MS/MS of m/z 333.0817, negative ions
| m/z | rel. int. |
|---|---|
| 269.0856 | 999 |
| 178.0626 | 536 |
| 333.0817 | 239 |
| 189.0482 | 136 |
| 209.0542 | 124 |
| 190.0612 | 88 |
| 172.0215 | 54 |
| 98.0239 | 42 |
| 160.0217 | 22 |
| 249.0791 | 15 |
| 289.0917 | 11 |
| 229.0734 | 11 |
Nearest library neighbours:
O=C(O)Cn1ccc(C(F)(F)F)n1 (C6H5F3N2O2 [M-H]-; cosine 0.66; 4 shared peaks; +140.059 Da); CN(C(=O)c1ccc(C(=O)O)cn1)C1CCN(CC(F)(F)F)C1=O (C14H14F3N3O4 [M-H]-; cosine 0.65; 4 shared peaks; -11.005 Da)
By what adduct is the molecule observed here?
[M-H]-
Formula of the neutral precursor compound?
C12H13F3N4O4
Annotate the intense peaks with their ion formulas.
269.0856 C11H11F2N4O2-, 209.0542 C7H8F3N2O2-, 190.0612 C9H8N3O2-, 189.0482 C7H7F2N2O2-, 178.0626 C8H8N3O2-, 172.0215 C7H4F2NO2-, 98.0239 C4H4NO2-
Structure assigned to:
2-{3-[5-oxo-1-(2,2,2-trifluoroethyl)pyrrolidine-3-amido]-1H-pyrazol-1-yl}acetic acid
Please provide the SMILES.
O=C(O)Cn1ccc(NC(=O)C2CC(=O)N(CC(F)(F)F)C2)n1
MS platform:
Bruker timsTOF Pro 2
Energy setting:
20 eV
Collision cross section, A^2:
167.3
